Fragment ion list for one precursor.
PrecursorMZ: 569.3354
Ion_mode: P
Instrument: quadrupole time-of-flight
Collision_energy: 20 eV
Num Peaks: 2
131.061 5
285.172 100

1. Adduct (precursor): [2M+H]+
2. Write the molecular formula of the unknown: C16H20N4O
3. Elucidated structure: O=C1CCC(NCc2ccc3cn[nH]c3c2)C2(CCC2)N1
